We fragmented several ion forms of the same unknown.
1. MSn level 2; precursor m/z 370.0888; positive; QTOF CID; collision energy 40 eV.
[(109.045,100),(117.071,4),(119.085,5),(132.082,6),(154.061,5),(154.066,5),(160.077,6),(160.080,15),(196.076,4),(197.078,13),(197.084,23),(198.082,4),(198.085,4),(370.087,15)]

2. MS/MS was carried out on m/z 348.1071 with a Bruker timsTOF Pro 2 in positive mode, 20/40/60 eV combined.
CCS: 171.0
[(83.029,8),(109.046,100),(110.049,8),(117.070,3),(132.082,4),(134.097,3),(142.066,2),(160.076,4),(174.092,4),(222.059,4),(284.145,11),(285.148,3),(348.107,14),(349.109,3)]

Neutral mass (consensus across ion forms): 347.0996 from 370.0888 as [M+Na]+; 347.0998 from 348.1071 as [M+H]+
State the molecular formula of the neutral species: C18H18FNO3S. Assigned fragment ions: from the [M+H]+ precursor, 222.059 C11H12NO2S+; 160.076 C10H10NO+; 109.046 C7H6F+. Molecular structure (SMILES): O=C(CS(=O)(=O)Cc1ccccc1F)N1CCc2ccccc2C1.
